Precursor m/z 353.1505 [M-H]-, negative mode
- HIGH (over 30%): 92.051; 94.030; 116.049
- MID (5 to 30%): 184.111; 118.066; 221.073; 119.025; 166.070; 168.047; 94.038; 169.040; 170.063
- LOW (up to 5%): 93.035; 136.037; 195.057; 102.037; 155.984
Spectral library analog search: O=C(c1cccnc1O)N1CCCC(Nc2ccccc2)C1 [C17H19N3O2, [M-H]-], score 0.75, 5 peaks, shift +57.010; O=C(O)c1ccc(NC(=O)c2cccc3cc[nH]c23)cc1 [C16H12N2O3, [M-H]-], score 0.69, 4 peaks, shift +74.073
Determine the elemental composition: C20H22N2O4
MS2 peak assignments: 221.073 C14H9N2O-; 119.025 C6H3N2O-; 118.066 C8H8N-; 94.030 C5H4NO-; 92.051 C6H6N-
Which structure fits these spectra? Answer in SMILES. O=C(NC1CC(O)C12CCOCC2)c1cnccc1Oc1ccccc1
Instrument: Bruker timsTOF Pro 2
Collision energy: 60 eV
Collision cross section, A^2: 181.3
